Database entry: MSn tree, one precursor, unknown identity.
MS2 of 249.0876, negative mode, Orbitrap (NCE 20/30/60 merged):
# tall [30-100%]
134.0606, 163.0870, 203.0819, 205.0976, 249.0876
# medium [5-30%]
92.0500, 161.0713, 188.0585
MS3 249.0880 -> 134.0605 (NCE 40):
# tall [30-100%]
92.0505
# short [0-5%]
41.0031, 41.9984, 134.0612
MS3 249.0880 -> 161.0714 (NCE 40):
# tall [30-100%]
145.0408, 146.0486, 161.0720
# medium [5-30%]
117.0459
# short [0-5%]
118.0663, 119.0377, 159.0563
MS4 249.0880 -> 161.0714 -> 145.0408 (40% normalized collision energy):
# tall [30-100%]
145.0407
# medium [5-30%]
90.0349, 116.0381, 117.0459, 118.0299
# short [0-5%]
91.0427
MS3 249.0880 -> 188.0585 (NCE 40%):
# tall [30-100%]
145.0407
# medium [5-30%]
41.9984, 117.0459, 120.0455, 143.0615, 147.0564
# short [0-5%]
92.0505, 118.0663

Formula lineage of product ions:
C12H13N2O4- -(C4H5NO3)-> C8H8NO-
C12H13N2O4- -(C3H4O3)-> C9H9N2O- -(CH4)-> C8H5N2O-
C12H13N2O4- -(C2H5O2)-> C10H8N2O2-
ADDUCT	[M-H]-
FORMULA	C12H14N2O4
SMILES	CC(=O)Nc1ccc(C(=O)N(C)CC(=O)O)cc1
